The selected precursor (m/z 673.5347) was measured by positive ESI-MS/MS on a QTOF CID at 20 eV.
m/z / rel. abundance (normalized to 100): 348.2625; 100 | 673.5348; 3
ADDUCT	[2M+Na]+
NEUTRAL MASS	325.2729
FORMULA	C18H35N3O2
FRAGMENTS	348.2625 C18H35N3NaO2+
